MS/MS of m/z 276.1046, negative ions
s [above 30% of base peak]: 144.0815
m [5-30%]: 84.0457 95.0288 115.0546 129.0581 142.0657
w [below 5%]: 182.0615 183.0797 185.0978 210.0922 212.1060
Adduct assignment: [M-H]-. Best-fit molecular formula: C15H16FNO3. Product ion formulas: 144.0815 C10H10N-, 115.0546 C9H7-, 95.0288 C6H4F-. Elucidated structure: C1CC1(C(=O)O)C(=O)NCC1(c2ccccc2F)CC1. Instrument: Bruker timsTOF Pro 2. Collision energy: 40 eV. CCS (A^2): 234.2.
